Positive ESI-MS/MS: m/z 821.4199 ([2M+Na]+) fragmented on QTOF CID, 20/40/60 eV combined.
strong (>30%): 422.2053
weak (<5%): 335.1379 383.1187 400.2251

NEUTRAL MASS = 399.2158
FORMULA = C22H29N3O4
FRAGMENTS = 422.2053 C22H29N3NaO4+; 335.1379 C20H19N2O3+
SMILES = COc1ccc2ccccc2c1CNC(=O)N1CCCC(O)(CC(=O)N(C)C)C1
